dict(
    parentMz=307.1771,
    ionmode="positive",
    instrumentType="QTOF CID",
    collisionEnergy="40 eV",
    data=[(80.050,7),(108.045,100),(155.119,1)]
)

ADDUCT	[M+H]+
CANDIDATE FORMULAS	C15H22N4O3 (+2.1 ppm), C13H24F2N4S (+2.8 ppm), C14H27ClN2O3 (-3.9 ppm), C13H19FN8 (-6.0 ppm), C10H22F4N4O2 (+6.3 ppm); 15 CHNOPSFCl formulas within 10 ppm
FORMULA	C15H22N4O3
FRAGMENTS	108.045 C6H6NO+, 80.050 C5H6N+
SMILES	Cn1cccc1C(=O)N1CCN(C2(C(N)=O)CCOC2)CC1
